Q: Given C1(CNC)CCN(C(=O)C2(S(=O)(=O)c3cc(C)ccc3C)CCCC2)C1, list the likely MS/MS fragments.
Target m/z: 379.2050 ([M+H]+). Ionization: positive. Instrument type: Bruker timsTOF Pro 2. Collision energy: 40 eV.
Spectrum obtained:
High (over 30%): 83.0737 [C5H9N+]; 95.0497 [C6H7O+]; 166.1239 [C10H16NO+]; 167.1313 [C10H17NO+]; 209.1660 [C12H21N2O+]
Mid (5 to 30%): 82.0657 [C5H8N+]; 96.0813 [C6H10N+]; 97.0893 [C6H11N+]; 115.1238 [C6H15N2+]; 125.0429 [C7H9S+]; 125.0847 [C7H11NO+]; 126.0920 [C7H12NO+]; 133.0661 [C9H9O+]; 141.1050 [C7H13N2O+]; 153.0382 [C8H9OS+]; 179.1314 [C11H17NO+]
CCS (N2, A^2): 185.1
